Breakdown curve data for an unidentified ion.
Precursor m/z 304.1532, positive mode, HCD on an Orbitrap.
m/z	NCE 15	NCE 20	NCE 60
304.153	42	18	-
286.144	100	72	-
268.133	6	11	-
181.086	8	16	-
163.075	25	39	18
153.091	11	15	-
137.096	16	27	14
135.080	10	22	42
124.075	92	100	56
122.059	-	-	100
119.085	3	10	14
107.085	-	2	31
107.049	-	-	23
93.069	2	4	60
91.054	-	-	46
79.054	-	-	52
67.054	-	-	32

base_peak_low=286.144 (C17H20NO3+); base_peak_high=122.059 (C7H8NO+)
adduct: [M+H]+
fragments: 286.144 C17H20NO3+; 268.133 C17H18NO2+; 181.086 C10H13O3+; 163.075 C10H11O2+; 153.091 C9H13O2+; 137.096 C9H13O+; 135.080 C9H11O+; 124.075 C7H10NO+
formula: C17H21NO4
smiles: COc1ccc(NC(=O)C2CC(=O)OC23CCCCC3)cc1
